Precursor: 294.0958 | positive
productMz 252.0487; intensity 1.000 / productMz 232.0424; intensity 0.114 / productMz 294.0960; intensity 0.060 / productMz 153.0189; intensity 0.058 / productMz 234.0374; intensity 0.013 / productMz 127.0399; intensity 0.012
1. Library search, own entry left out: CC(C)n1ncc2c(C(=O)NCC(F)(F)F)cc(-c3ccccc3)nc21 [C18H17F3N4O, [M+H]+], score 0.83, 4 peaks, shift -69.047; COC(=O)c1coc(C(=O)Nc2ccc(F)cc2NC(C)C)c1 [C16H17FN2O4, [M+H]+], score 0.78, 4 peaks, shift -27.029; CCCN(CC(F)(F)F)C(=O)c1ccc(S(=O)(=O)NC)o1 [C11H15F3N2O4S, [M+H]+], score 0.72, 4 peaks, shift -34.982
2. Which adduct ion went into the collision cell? [M+H]+
3. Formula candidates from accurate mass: C12H14F3NO4 (+3.5 ppm), C14H15NO6 (-4.8 ppm), C13H15F4NS (+8.2 ppm); 36 CHNOPSFCl formulas within 10 ppm
4. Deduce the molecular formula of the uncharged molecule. C12H14F3NO4
5. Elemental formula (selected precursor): C12H15F3NO4+
6. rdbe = 5
7. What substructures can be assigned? ester; amide; methoxy; furan; trifluoromethyl
8. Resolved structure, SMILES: COC(=O)c1coc(C(=O)N(CC(F)(F)F)C(C)C)c1
9. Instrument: Bruker timsTOF Pro 2
10. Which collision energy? 20 eV
